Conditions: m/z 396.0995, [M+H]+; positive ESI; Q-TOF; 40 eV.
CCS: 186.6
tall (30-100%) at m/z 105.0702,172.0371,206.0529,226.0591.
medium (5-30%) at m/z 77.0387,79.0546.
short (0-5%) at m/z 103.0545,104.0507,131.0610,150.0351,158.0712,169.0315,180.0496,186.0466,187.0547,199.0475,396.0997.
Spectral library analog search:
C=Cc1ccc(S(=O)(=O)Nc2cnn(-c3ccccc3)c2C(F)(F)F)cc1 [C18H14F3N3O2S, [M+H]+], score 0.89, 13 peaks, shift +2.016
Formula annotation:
C18H16F3N3O2S
Anyone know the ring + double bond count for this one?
11
Proposed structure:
Cc1ccc(C)c(S(=O)(=O)Nc2cnn(-c3ccccc3)c2C(F)(F)F)c1
